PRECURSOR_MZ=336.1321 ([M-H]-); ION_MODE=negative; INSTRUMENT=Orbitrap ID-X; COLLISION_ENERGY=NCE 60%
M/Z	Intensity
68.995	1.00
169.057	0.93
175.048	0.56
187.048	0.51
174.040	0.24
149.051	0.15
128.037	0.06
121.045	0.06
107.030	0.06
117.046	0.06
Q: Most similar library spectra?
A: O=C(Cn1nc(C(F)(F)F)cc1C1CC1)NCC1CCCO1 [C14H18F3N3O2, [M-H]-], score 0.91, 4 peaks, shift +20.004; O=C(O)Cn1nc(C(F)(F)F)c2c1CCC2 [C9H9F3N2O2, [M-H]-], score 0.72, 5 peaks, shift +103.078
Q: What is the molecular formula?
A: C17H18F3N3O
Q: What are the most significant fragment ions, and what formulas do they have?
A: 175.048 C7H6F3N2-, 169.057 C8H7F2N2-, 68.995 CF3-
Q: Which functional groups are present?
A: amide, benzene ring, pyrazole, trifluoromethyl
Q: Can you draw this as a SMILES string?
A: FC(F)(F)c1cc(C2CC2)n(CC(=O)NC(C)c2ccccc2)n1
